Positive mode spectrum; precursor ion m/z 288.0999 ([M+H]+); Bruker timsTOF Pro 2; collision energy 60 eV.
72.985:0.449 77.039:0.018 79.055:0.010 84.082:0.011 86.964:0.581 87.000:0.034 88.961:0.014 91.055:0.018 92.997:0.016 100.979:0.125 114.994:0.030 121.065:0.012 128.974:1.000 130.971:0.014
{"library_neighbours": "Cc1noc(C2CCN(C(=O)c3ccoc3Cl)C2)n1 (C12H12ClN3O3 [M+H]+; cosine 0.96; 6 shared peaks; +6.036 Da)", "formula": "C13H18ClNO4", "fragments": "128.974 C5H2ClO2+, 100.979 C4H2ClO+, 87.000 C4H4Cl+, 72.985 C3H2Cl+", "name": "4-(2-chlorofuran-3-carbonyl)-6-(methoxymethyl)-2,2-dimethylmorpholine", "smiles": "COCC1CN(C(=O)c2ccoc2Cl)CC(C)(C)O1"}
